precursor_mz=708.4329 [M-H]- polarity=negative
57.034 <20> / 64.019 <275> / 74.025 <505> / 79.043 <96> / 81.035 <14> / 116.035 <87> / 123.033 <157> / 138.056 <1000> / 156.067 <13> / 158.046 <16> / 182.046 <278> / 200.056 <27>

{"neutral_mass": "709.4401", "formula": "C38H63NO11", "fragments": "182.046 C8H8NO4-, 138.056 C7H8NO2-, 74.025 C2H4NO2-", "np_class": "Terpenoids / Triterpenoids / Lanostane, Tirucallane and Euphane triterpenoids", "name": "Fasciculic acid C", "smiles": "CC(O)(CC(=O)NCC(=O)O)CC(=O)OC1C(O)CC2(C)C3=C(CCC2C1(C)C)C1(C)CCC(C(CO)CCC(O)C(C)(C)O)C1(C)C(O)C3", "reported_from": "Hypholoma fasciculare", "instrument": "Orbitrap ID-X, MSn scans merged into one pseudo-MS2", "collision_energy": "merged NCE 20/30/40/60"}
